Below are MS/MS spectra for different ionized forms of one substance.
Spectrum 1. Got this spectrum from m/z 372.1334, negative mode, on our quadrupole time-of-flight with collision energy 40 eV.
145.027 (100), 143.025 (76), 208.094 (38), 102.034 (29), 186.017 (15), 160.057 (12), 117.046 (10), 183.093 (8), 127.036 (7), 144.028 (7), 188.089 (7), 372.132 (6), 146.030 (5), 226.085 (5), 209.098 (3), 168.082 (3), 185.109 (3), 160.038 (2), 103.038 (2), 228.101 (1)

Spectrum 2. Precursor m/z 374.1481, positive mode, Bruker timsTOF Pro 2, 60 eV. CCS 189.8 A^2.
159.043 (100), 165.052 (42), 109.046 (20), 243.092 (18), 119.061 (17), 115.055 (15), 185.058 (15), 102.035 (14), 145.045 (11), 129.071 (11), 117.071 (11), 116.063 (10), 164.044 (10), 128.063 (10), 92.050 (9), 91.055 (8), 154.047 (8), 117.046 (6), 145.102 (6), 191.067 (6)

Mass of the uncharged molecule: 373.1407 from 372.1334 as [M-H]-; 373.1408 from 374.1481 as [M+H]+.
Identify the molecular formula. C20H18F3N3O. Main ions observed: from the [M+H]+ precursor, 191.067 C12H9F2+; 185.058 C10H8F3+; 159.043 C8H6F3+; 145.045 C10H6F+. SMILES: N#Cc1ccc(NC(=O)N2CCCCC2c2cccc(C(F)(F)F)c2)cc1. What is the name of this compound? N-(4-cyanophenyl)-2-[3-(trifluoromethyl)phenyl]piperidine-1-carboxamide.
